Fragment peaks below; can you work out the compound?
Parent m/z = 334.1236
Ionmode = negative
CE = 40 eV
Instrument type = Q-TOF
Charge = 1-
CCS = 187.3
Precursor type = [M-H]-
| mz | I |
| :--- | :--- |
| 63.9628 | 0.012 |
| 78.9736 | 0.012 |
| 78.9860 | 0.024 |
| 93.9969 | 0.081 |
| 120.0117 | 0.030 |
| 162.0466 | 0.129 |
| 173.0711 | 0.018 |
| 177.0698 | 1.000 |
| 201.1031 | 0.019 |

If [M-H]- is correct, the neutral compound is 334.1236 + 1.0073 = 335.1309 Da.
Mass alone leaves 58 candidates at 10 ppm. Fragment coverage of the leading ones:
C16H21N3O3S +1.5 ppm, 100%
C14H26NO4PS -3.4 ppm, 100%
C10H22N7O2PS +4.6 ppm, 100%
C9H18FN9O2S +6.1 ppm, 100%
Rather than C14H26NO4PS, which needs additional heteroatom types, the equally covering C16H21N3O3S is selected (+1.5 ppm, RDBE 8).
Product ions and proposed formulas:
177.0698 C6H13N2O2S-, loss of C10H7NO
162.0466 C5H10N2O2S-, loss of C11H10NO
120.0117 C3H6NO2S-, loss of C13H14N2O
93.9969 CH4NO2S-, loss of C15H16N2O
Assign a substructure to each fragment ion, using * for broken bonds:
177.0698 *N1CCC(NS(C)(=O)=O)CC1
162.0466 *N1CCC(NS(*)(=O)=O)CC1
93.9969 *NS(C)(=O)=O
Verdict: N-{1-[3-(4-cyanophenyl)propanoyl]piperidin-4-yl}methanesulfonamide, formula C16H21N3O3S, SMILES CS(=O)(=O)NC1CCN(C(=O)CCc2ccc(C#N)cc2)CC1.
